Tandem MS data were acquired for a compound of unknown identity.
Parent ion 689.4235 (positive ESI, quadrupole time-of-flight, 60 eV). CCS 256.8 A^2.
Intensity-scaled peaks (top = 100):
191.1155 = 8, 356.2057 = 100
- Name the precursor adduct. [2M+Na]+
- What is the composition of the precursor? C34H54N10NaO4+
- What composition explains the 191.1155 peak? C9H16N2NaO+
- Formula: C17H27N5O2
- Proposed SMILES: Cn1cc(CCCNC(=O)N2CCCN(C(=O)C3CC3)CC2)cn1
